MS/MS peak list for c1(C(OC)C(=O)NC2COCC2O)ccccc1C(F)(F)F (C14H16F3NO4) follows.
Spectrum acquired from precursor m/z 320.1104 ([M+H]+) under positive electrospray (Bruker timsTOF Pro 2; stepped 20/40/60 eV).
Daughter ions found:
strong (>30%): 159.042 [C8H6F3+] 189.053 [C9H8F3O+] 260.090 [C12H13F3NO2+] 320.111 [C14H17F3NO4+]
medium (5-30%): 84.045 [C4H6NO+] 109.045 127.036 132.082 134.042 154.049 [C7H8NO3+] 155.032 166.048 180.063 186.054 [C9H7F3N+] 288.085 [C13H13F3NO3+]
weak (<5%): 200.068 [C10H9F3N+]
